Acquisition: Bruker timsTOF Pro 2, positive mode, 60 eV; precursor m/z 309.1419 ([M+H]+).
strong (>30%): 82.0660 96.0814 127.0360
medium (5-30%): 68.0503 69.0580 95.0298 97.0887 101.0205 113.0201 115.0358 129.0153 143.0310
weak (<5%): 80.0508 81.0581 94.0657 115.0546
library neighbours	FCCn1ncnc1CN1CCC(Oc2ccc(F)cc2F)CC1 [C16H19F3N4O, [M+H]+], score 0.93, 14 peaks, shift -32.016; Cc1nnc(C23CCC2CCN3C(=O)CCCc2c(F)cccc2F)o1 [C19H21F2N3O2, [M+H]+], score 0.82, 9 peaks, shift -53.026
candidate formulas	C14H23F2O3P (-2.2 ppm), C16H18F2N2O2 (+3.2 ppm), C18H25ClS (-6.3 ppm), C14H26FO2PS (-9.4 ppm); 34 CHNOPSFCl formulas within 10 ppm
formula	C16H18F2N2O2
fragments	143.0310 C7H5F2O+, 127.0360 C7H5F2+, 97.0887 C6H11N+, 96.0814 C6H10N+, 82.0660 C5H8N+
smiles	Cc1cc(CN2CCC(Oc3ccc(F)cc3F)CC2)no1
